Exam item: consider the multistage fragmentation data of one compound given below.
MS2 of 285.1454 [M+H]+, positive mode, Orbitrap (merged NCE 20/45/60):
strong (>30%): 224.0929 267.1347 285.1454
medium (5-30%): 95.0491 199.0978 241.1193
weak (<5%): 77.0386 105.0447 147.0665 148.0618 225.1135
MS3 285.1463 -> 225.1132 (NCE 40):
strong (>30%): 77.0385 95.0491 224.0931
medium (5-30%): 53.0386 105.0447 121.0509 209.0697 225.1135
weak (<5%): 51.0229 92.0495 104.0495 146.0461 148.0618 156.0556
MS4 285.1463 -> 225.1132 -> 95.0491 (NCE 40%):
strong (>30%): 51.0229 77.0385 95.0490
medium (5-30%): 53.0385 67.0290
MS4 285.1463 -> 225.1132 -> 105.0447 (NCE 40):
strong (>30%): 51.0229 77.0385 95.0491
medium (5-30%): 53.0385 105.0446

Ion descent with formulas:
C14H17N6O+ -(CH4N2O)-> C13H13N4+
Elemental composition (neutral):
C14H16N6O
2D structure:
Cn1ncc2c(Nc3ccccc3)nc(NCCO)nc21
Identified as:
2-((1-methyl-4-(phenylamino)-1H-pyrazolo(3,4-d)pyrimidin-6-yl)amino)ethanol
